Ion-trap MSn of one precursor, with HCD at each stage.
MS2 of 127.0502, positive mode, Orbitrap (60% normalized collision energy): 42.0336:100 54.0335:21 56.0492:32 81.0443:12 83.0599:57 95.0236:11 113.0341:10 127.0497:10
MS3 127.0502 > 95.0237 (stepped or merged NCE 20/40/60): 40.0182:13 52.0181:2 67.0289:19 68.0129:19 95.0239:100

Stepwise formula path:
C5H7N2O2+ -(CH4O)-> C4H3N2O+
Adduct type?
[M+H]+
Proposed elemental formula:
C5H6N2O2
In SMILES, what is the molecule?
Cn1cncc1C(=O)O
